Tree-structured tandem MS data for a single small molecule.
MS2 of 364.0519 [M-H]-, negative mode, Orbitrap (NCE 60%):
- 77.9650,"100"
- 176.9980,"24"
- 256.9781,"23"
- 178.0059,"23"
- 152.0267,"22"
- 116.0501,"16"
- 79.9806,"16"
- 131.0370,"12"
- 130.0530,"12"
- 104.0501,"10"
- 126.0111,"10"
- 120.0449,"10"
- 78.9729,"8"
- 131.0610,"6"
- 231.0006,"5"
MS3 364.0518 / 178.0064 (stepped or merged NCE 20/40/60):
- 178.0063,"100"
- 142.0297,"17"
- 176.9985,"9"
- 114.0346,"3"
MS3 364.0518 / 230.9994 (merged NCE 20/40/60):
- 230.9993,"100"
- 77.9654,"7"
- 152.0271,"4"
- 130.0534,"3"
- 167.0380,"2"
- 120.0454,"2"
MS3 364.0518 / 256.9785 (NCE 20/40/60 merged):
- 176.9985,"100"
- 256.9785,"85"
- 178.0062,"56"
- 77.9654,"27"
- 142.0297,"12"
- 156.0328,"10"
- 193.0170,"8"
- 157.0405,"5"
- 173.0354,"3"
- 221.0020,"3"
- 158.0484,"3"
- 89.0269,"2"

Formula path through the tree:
C16H15ClN3O3S-, minus C7H10N2O2S gives C9H5ClNO-
C16H15ClN3O3S-, minus C8H7NO gives C8H8ClN2O2S-
C16H15ClN3O3S-, minus C7H9N gives C9H6ClN2O3S-
Formula	C16H16ClN3O3S
Smiles	Cc1ccccc1N1C(=O)c2cc(S(N)(=O)=O)c(Cl)cc2NC1C
Name	BIDD:GT0410
